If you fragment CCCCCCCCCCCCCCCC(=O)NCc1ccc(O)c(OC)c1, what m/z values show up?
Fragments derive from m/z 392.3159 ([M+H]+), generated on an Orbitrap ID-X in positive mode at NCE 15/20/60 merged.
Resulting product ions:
- 57.070 / 2%
- 94.041 / 2%
- 122.036 / 8%
- 137.059 / 100%
- 239.237 / 4%
- 268.264 / 8%
- 392.317 / 4%
